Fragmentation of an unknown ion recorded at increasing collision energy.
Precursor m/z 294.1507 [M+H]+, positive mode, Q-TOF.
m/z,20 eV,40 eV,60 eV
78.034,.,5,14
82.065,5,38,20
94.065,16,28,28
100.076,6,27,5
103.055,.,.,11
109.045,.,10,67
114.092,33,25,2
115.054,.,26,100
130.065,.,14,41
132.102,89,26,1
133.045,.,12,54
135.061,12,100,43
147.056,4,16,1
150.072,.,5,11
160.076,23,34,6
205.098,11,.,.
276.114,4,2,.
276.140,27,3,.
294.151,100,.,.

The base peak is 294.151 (C16H21FNO3+) when the collision energy is low and 115.054 (C9H7+) when it is high.
- Assign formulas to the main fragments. 276.140 C16H19FNO2+, 160.076 C10H10NO+, 150.072 C9H9FN+, 135.061 C9H8F+, 133.045 C9H6F+, 132.102 C6H14NO2+, 130.065 C9H8N+, 115.054 C9H7+
- What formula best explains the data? C16H20FNO3
- Compound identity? 4-(2-fluorophenyl)-1-[(2S,4S)-2-(hydroxymethyl)-4-methoxypyrrolidin-1-yl]but-3-en-1-one
- Top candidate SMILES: COC1CC(CO)N(C(=O)CC=Cc2ccccc2F)C1
